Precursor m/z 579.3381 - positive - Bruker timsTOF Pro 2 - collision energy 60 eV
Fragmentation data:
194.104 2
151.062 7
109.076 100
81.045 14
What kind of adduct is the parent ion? [2M+H]+
Based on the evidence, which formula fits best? C13H19N7O
Assign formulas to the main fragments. 151.062 C6H7N4O+, 109.076 C6H9N2+, 81.045 C4H5N2+
rdbe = 8
Tentative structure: CCn1cc(CN(C)C(=O)c2nc3n(n2)CCCN3)cn1
